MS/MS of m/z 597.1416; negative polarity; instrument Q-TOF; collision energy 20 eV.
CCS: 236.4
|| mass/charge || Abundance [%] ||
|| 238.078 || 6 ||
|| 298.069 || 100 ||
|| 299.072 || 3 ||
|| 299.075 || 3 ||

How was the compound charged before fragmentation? [2M-H]-
Empirical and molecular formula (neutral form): C14H18ClNO2S
